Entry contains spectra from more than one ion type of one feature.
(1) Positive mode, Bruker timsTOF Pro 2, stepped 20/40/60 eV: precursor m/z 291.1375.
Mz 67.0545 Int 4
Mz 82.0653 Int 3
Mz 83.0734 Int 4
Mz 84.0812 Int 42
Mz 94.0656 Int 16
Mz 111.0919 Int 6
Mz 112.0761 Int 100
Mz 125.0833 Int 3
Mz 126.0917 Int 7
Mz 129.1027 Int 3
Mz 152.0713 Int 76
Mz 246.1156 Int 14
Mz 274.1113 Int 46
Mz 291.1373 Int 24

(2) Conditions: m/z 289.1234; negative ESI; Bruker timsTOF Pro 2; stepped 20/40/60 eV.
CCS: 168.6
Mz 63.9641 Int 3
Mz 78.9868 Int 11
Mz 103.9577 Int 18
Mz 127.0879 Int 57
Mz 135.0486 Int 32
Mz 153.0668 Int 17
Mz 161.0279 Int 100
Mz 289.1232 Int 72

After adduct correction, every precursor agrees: 290.1302 from 291.1375 as [M+H]+; 290.1307 from 289.1234 as [M-H]-.
- Molecular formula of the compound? C12H22N2O4S
- Which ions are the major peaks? from the [M+H]+ precursor, 274.1113 C12H20NO4S+; 152.0713 C8H10NO2+; 112.0761 C6H10NO+; 94.0656 C6H8N+; 84.0812 C5H10N+
- Best-matching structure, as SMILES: CC(C)CS(=O)(=O)CC(=O)N1CCCC(C(N)=O)C1
